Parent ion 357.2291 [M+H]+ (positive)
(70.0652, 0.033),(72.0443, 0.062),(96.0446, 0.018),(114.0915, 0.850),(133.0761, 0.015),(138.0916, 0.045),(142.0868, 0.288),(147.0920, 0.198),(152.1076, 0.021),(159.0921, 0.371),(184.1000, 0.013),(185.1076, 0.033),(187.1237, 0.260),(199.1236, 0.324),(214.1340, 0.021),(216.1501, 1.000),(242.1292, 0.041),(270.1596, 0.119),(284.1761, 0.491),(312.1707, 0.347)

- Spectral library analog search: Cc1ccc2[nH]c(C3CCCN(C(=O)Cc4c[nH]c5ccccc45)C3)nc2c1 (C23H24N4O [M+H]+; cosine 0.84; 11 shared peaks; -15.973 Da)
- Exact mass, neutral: 356.2212
- Which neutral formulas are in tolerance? C20H28N4O2 (+1.7 ppm), C13H33N4O5P (+8.3 ppm), C15H26F2N8 (-8.5 ppm), C10H32N10S2 (-9.7 ppm); 36 CHNOPSFCl formulas within 10 ppm
- Formula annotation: C20H28N4O2
- Parent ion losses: C2H7N (dimethylamine or ethylamine) to 312.1707
- Give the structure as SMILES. CCNC(=O)CCCC(=O)N1CCCC(c2nc3ccc(C)cc3[nH]2)C1
- MS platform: Bruker timsTOF Pro 2
- Collision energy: 40 eV
- Collision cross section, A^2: 183.6
